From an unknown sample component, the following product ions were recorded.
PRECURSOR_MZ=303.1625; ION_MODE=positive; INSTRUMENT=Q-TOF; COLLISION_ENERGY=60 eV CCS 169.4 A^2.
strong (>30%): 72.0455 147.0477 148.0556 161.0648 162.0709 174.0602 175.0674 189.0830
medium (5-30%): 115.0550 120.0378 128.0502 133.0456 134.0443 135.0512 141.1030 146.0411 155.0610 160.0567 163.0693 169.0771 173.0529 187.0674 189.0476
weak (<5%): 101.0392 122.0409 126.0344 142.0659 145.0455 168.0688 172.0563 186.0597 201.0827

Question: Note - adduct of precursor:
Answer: [M+H]+
Question: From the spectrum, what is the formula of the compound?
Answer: C16H19FN4O
Question: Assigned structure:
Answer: CN(C)C(=O)N1CCN(c2ccnc3cc(F)ccc23)CC1
